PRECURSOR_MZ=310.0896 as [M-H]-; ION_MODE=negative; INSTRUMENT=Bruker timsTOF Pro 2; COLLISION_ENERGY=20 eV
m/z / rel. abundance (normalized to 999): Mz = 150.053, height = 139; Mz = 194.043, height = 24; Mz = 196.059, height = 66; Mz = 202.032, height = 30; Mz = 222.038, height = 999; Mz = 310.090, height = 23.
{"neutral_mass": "311.0981", "precursor_ion": "C12H15F3NO5-", "fragments": "222.038 C8H7F3NO3-, 202.032 C8H6F2NO3-, 196.059 C7H9F3NO2-, 150.053 C6H7F3N-", "formula": "C12H16F3NO5", "rdbe": "4", "groups": "carboxylic acid; carbamate; piperidine; trifluoromethyl", "smiles": "O=C(O)C1CC(C(F)(F)F)CCN1C(=O)OC1CCOC1", "name": "1-[(oxolan-3-yloxy)carbonyl]-4-(trifluoromethyl)piperidine-2-carboxylic acid"}
